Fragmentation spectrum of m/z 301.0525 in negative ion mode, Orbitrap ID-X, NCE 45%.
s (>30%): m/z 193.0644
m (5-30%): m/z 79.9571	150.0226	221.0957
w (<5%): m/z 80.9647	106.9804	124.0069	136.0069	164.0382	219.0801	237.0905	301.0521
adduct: [M-H]-
formula: C8H18N2O6S2
fragments: 221.0957 C8H17N2O3S-; 193.0644 C6H13N2O3S-; 164.0382 C5H10NO3S-; 150.0226 C4H8NO3S-; 79.9571 O3S-
neutral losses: O3S (sulfur trioxide) to 221.0957
class: Diazinanes / Piperazines
groups: tertiary amine; sulfonic acid; piperazine
smiles: O=S(=O)(O)CCN1CCN(CCS(=O)(=O)O)CC1
name: PIPES
